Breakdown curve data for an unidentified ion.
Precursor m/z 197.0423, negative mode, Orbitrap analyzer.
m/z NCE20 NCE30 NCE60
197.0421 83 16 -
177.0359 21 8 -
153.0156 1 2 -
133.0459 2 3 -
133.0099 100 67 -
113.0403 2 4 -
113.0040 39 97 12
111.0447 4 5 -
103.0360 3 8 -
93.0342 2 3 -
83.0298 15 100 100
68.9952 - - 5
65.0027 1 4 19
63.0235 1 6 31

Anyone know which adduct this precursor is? [M-H]-
Determine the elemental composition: C7H9F3O3
Enter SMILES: CC1OCC(C(F)(F)F)C1C(=O)O
